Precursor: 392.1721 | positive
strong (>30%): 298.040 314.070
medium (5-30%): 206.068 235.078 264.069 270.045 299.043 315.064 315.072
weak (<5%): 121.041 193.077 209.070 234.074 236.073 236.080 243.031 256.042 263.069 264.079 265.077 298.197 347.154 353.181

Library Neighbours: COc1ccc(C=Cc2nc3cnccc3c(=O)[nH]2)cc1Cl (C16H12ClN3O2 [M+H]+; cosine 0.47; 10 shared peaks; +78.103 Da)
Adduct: [M+H]+
Formula: C21H21N5O3
Precursor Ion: C21H22N5O3+
Fragments: 206.068 C8H8N5O2+
Rdbe: 14
Smiles: c12ccccc1CN(C(=O)c1nnn(-c3ccc(OC)cc3)c1C)C(C(N)=O)C2
Instrument: Bruker timsTOF Pro 2
Collision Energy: 20/40/60 eV combined
Ccs: 284.7
